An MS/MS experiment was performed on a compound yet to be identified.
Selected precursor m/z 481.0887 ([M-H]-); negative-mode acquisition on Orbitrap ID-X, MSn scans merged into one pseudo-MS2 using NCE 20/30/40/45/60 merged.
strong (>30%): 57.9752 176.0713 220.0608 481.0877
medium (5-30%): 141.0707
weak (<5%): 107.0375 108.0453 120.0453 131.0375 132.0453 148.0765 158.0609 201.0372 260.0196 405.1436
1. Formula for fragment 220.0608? C11H10NO4-
2. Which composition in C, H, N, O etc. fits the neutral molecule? C24H22N2O5S2
3. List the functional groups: carboxylic acid, amide, lactam, phenol, thioether, benzene ring
4. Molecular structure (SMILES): CC(=Cc1ccccc1)C=C1SC(=S)N(CCCC(=O)Nc2ccc(C(=O)O)c(O)c2)C1=O
